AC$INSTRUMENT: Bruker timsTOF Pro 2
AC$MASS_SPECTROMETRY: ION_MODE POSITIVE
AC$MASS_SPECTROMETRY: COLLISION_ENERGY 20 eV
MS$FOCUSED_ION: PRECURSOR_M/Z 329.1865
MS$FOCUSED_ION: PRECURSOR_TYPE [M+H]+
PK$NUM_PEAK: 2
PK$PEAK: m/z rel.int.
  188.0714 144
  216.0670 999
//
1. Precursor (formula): C19H25N2O3+
2. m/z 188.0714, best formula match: C11H10NO2+
3. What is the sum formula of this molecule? C19H24N2O3
4. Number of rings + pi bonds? 9
5. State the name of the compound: N-cycloheptyl-2-(7-methoxy-1-oxo-1,2-dihydroisoquinolin-2-yl)acetamide
6. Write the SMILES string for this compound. COc1ccc2ccn(CC(=O)NC3CCCCCC3)c(=O)c2c1
